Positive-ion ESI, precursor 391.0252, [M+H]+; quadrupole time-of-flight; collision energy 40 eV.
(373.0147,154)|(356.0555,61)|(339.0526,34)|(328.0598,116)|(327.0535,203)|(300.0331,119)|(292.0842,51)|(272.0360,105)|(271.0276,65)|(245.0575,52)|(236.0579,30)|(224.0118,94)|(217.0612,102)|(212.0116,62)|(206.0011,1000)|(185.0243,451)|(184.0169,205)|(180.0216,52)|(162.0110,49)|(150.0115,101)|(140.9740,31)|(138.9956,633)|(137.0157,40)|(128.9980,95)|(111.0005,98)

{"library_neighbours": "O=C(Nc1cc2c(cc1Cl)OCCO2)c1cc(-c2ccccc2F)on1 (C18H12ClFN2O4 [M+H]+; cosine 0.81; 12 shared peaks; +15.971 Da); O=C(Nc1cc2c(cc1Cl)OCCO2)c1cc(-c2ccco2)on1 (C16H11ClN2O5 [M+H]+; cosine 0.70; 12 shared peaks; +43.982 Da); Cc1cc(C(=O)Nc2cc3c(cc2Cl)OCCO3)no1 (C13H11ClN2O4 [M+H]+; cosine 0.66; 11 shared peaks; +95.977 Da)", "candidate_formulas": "C11H12Cl2N8O2S (-0.4 ppm), C18H12Cl2N2O4 (+1.3 ppm), C14H16Cl2N4OS2 (+9.4 ppm); 235 CHNOPSFCl formulas within 10 ppm", "formula": "C18H12Cl2N2O4", "precursor_ion": "C18H13Cl2N2O4+", "fragments": "206.0011 C10H5ClNO2+; 184.0169 C8H7ClNO2+; 138.9956 C7H4ClO+", "smiles": "O=C(Nc1cc2c(cc1Cl)OCCO2)c1cc(-c2cccc(Cl)c2)on1"}
